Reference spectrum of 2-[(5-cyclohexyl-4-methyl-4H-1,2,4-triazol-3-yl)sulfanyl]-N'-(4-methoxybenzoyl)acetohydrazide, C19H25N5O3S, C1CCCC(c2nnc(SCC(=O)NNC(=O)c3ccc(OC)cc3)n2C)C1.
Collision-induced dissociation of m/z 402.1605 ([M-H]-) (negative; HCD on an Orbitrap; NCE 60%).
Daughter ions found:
57.9753 11% CNS-
134.0370 3%
150.0434 3% C7H6N2O2-
164.1190 11% C9H14N3-
165.0665 2% C8H9N2O2-
181.0680 3% C8H11N3S-
196.0911 100% C9H14N3S-
